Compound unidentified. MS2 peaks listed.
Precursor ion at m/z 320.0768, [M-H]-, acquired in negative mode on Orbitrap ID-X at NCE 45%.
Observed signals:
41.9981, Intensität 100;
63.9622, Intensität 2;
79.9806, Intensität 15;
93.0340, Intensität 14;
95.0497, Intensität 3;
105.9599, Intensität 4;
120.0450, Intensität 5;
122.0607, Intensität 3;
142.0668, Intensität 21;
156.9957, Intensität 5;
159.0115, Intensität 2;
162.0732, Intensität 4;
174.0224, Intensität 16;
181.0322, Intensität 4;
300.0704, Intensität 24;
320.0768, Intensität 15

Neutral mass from [M-H]-: 320.0768 + 1.0073 = 321.0841 Da.
At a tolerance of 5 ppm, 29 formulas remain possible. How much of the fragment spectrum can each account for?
C7H18F2N5O3PS +1.5 ppm, 96%
C13H17F2NO4S -1.7 ppm, 100%
C11H11F4N5O2 -2.5 ppm, 88%
C12H15F3N3O2P -4.1 ppm, 88%
The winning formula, C13H17F2NO4S, shows a -1.7 ppm deviation and RDBE 5.
Diagnostic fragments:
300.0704 C13H15FNO4S-, loss of hydrogen fluoride (FH)
174.0224 C6H8NO3S-, loss of C7H8F2O
156.9957 C6H5O3S-, loss of C7H11F2NO
120.0450 C7H6NO-, loss of C6H10F2O3S
93.0340 C6H5O-, loss of C7H11F2NO3S
79.9806 H2NO2S-, loss of C13H14F2O2
41.9981 CNO-, loss of C12H16F2O3S; cyanate
Interpreted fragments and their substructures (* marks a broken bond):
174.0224 *NS(=O)(=O)c1cc(C)oc1C
156.9957 *S(=O)(=O)c1cc(C)oc1C
93.0340 *c1cc(C)oc1C
79.9806 *NS(*)(=O)=O
Compound: Cc1cc(S(=O)(=O)NC(=O)C2CCCC(F)(F)C2)c(C)o1; Formula: C13H17F2NO4S
Isomers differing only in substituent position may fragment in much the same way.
